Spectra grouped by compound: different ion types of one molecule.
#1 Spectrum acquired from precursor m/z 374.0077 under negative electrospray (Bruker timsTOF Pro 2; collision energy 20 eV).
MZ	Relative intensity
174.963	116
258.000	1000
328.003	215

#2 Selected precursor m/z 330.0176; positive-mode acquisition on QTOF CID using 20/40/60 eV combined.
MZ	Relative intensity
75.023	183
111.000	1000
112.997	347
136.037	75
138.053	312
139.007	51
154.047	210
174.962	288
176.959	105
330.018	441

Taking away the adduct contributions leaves 329.0095 from 374.0077 as [M+HCOO]-, 329.0103 from 330.0176 as [M+H]+.
1. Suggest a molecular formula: C11H11ClF3NO3S
2. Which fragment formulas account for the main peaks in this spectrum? from the [M+HCOO]- precursor, 328.003 C11H10ClF3NO3S-, 258.000 C10H9ClNO3S-, 174.963 C6H4ClO2S-
3. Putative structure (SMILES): O=S(=O)(c1cccc(Cl)c1)N1CCC(O)(C(F)(F)F)C1
4. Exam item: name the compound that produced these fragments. 1-(3-chlorobenzenesulfonyl)-3-(trifluoromethyl)pyrrolidin-3-ol
